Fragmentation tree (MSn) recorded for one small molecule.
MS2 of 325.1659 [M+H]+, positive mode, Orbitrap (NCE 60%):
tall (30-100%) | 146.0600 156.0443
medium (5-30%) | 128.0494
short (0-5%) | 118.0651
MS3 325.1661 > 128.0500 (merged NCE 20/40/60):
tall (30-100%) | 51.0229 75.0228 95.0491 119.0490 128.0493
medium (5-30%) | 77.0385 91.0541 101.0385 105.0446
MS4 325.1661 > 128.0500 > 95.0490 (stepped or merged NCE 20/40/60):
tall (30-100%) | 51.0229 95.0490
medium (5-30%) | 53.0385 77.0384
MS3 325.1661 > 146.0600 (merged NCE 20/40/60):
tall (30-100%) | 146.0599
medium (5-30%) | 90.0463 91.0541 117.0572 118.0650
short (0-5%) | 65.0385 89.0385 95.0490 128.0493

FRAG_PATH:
C18H21N4O2+ -(C9H15N3O2)-> C9H6N+
Formula	C18H20N4O2
Smiles	C1CC(N2CCNC2=O)CCN1C(=O)c1cncc2ccccc12
